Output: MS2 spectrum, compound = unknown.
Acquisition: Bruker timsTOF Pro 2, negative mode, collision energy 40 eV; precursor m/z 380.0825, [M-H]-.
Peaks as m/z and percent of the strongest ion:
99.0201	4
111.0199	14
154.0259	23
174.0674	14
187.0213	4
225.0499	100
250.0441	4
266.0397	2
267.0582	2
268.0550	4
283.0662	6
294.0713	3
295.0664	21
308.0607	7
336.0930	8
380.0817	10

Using [M-H]-, the arithmetic 380.0825 + 1.0073 gives 381.0898 Da for M.
Within 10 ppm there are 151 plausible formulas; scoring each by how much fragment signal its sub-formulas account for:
C12H14F3N5O6 +0.4 ppm, 100%
C18H15N5O3S +0.6 ppm, 100%
C17H17ClFN3O4 +1.6 ppm, 100%
C10H19N7O5S2 +2.3 ppm, 100%
C18H15N5O3S and C12H14F3N5O6 tie on the fragments. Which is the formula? C18H15N5O3S (+0.6 ppm, RDBE 14).
Here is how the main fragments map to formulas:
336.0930 C17H14N5OS-, loss of CO2
268.0550 C14H10N3OS-, loss of C4H4N2O2
250.0441 C14H8N3S-, loss of C4H6N2O3
225.0499 C13H9N2S-, loss of C5H5N3O3
154.0259 C5H4N3O3-, loss of C13H10N2S
111.0199 C4H3N2O2-, loss of C14H11N3OS
99.0201 C3H3N2O2-, loss of C15H11N3OS
Bond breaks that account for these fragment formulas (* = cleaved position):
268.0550 *NC(=O)c1cn(-c2ccccc2)nc1-c1cccs1
225.0499 *c1cn(-c2ccccc2)nc1-c1cccs1
154.0259 *C(=O)NCCc1nc(=O)o[nH]1
111.0199 *CCc1nc(=O)o[nH]1
With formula C18H15N5O3S, the structure that explains the spectrum is O=C(NCCc1nc(=O)o[nH]1)c1cn(-c2ccccc2)nc1-c1cccs1.
